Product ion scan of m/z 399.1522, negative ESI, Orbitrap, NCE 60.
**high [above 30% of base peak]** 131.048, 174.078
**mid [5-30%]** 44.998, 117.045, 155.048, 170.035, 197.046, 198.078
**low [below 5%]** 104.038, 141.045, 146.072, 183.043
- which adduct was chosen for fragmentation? [M+HCOO]-
- So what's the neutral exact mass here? 354.1553
- Candidate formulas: C9H23FN10S2 (+2.1 ppm), C17H32Cl2OS (-3.1 ppm), C8H19F5N8O2 (-3.2 ppm), C16H18N8O2 (-3.6 ppm), C16H23FN4O2S (+4.0 ppm); 32 CHNOPSFCl formulas within 5 ppm
- So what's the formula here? C16H18N8O2
- Top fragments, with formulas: 174.078 C8H8N5-, 170.035 C9H4N3O-, 131.048 C7H5N3-
- What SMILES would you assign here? Cn1nnnc1-c1cccc(NC(=O)c2cn(CC3(C)COC3)nn2)c1
